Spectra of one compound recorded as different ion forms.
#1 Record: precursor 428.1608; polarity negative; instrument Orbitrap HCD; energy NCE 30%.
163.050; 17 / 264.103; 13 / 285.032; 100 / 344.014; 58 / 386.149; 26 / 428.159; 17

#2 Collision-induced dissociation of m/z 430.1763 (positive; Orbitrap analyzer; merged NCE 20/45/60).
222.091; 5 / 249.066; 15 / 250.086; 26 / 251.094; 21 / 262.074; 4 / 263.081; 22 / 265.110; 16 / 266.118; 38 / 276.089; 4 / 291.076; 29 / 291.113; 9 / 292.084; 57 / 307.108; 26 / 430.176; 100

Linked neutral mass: 429.1681 from 428.1608 as [M-H]-, 429.1690 from 430.1763 as [M+H]+
- Which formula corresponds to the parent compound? C25H23N3O4
- Fragmentation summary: from the [M-H]- precursor, 386.149 C23H20N3O3-; 264.103 C17H14NO2-
- Identify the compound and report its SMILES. COc1ccc(-c2cc(C(=O)NN=C(C)c3ccc(C)o3)c3ccccc3n2)c(OC)c1
